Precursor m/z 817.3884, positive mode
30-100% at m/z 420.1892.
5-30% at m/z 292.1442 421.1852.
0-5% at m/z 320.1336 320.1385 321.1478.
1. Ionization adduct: [2M+Na]+
2. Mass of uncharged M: 397.2002
3. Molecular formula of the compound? C22H27N3O4
4. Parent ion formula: C44H54N6NaO8+
5. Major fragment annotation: 420.1892 C22H27N3NaO4+, 320.1385 C19H18N3O2+, 292.1442 C18H18N3O+
6. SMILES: O=C(N1CC2CCCC2(c2nc(Cc3ccccc3)no2)C1)C1(O)CCOCC1
7. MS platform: Bruker timsTOF Pro 2
8. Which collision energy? 60 eV
9. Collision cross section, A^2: 272.9
